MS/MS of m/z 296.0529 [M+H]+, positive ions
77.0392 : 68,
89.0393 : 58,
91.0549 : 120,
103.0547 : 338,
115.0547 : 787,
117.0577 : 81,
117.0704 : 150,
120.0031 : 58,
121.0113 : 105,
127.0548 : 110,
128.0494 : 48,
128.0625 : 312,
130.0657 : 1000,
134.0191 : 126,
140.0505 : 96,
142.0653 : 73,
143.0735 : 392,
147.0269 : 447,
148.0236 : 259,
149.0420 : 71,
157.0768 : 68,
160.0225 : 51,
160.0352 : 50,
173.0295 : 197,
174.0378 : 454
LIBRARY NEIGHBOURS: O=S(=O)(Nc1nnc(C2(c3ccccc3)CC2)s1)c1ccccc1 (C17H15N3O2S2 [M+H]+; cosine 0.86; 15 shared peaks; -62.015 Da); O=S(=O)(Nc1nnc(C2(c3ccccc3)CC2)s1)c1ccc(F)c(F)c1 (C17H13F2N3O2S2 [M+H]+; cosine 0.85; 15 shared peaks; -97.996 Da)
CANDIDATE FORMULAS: C8H16ClF2NO4S (-0.1 ppm), C7H8F3N7OS (-2.3 ppm), C12H13N3O2S2 (+2.4 ppm), C8H13ClF3NO5 (+7.4 ppm), C8H11ClFN5O4 (-9.3 ppm); 58 CHNOPSFCl formulas within 10 ppm
FORMULA: C12H13N3O2S2
FRAGMENTS: 173.0295 C10H7NS+; 117.0704 C9H9+; 115.0547 C9H7+; 103.0547 C8H7+; 91.0549 C7H7+; 89.0393 C7H5+; 77.0392 C6H5+
SMILES: CS(=O)(=O)Nc1nnc(C2(c3ccccc3)CC2)s1
INSTRUMENT: Bruker timsTOF Pro 2
COLLISION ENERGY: 60 eV
CCS: 164.9
